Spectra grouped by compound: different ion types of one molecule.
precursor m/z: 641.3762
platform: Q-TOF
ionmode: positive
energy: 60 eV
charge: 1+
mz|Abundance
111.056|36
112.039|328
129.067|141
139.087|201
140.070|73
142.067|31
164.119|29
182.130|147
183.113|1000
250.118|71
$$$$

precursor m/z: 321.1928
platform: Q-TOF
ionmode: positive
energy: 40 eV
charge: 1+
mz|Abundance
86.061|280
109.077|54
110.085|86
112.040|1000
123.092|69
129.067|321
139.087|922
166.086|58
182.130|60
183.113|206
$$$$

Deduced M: 320.1845 from 641.3762 as [2M+H]+; 320.1855 from 321.1928 as [M+H]+.
{"formula": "C16H24N4O3", "fragments": "from the [2M+H]+ precursor, 183.113 C9H15N2O2+, 182.130 C9H16N3O+, 139.087 C7H11N2O+, 129.067 C5H9N2O2+, 112.039 C5H6NO2+", "smiles": "Cc1n[nH]c(C)c1C1COCCN1C(=O)CC(=O)NCC1CC1", "name": "N-(cyclopropylmethyl)-3-[3-(3,5-dimethyl-1H-pyrazol-4-yl)morpholin-4-yl]-3-oxopropanamide"}
